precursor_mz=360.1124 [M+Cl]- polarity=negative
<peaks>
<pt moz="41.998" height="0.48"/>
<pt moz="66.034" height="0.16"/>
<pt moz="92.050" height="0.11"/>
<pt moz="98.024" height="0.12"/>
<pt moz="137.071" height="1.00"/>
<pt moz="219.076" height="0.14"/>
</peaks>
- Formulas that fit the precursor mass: C18H19N3O3 (+1.1 ppm), C11H25ClN5O2P (-1.4 ppm), C12H25Cl2N5O (-1.9 ppm), C15H23ClF3NO (+3.0 ppm), C15H26ClF2NS (-3.9 ppm); 18 CHNOPSFCl formulas within 5 ppm
- Deduce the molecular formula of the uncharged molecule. C18H19N3O3
- Fingerprint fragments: 41.998 = cyanate
- Functional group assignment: amide, lactam, benzene ring
- Structure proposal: O=C(Nc1onc2c1CCCC2)C1CC(=O)N(c2ccccc2)C1
- Instrument: Orbitrap ID-X
- Collision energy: 60% (normalized)
